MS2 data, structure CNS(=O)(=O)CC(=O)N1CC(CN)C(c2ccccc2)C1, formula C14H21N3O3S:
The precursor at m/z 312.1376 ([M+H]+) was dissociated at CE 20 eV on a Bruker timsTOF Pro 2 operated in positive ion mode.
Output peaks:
#Mass;relative abundance
158.0966;4
160.1126;9
177.1392;2
201.1391;16
239.0853;9
263.0852;23
264.0837;5
281.0959;100
312.1380;46
